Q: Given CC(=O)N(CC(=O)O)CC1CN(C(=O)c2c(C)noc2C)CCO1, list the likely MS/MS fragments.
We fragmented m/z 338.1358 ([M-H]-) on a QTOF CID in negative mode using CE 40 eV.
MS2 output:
Peak m/z,Height
72.0461,0.32
74.0250,0.05
86.0250,0.04
86.0613,0.03
96.0460,1.00
110.0620,0.02
122.0232,0.03
126.0550,0.04
128.0715,0.02
140.0349,0.40
153.0665,0.03
165.0673,0.04
173.0937,0.02
177.0672,0.02
183.0773,0.32
189.0680,0.03
197.0552,0.02
296.1261,0.39
